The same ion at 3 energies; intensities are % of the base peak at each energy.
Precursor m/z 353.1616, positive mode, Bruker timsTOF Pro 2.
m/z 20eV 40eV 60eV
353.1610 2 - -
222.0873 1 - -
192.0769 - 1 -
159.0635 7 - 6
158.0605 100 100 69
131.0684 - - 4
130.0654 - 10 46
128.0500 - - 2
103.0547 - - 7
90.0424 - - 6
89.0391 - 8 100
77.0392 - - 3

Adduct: [M+H]+
Formula: C19H20N4O3
Name: 2-[(3aS,6aS)-3a-(5-methyl-1,3,4-oxadiazol-2-yl)-hexahydro-1H-furo[3,4-c]pyrrole-5-carbonyl]-1-methyl-1H-indole
Smiles: Cc1nnc(C23COCC2CN(C(=O)c2cc4ccccc4n2C)C3)o1
